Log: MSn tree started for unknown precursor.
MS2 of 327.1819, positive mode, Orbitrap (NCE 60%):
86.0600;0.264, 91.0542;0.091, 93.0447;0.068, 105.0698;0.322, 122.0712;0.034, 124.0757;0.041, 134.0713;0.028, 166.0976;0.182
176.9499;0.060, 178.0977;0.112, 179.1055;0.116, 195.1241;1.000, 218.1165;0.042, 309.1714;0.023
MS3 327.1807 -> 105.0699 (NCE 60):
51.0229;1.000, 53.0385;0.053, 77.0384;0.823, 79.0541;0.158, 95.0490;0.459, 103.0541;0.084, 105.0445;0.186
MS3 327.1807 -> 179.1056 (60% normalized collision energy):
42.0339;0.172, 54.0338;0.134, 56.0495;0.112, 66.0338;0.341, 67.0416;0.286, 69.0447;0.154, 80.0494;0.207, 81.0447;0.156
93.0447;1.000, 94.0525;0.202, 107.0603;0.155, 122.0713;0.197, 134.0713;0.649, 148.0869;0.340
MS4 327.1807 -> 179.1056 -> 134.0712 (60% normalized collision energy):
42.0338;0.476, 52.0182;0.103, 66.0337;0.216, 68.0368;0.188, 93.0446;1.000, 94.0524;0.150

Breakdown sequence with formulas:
C18H23N4O2+ -(C10H14N4O2)-> C8H9+
Question: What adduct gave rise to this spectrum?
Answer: [M+H]+
Question: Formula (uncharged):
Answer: C18H22N4O2
Question: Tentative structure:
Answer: C1CN(c2ccnc(CNC(=O)CCc3ccccc3)n2)CCO1
